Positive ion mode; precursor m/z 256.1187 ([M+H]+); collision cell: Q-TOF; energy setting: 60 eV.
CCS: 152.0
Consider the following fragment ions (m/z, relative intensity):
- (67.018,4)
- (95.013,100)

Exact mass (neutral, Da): 255.1107
Chemical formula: C12H17NO5
Fragment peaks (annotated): 95.013 C5H3O2+; 67.018 C4H3O+
Groups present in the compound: ester, amide, methoxy, furan
Structure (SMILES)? C(=O)(c1ccoc1)N(CCOC)CC(=O)OCC
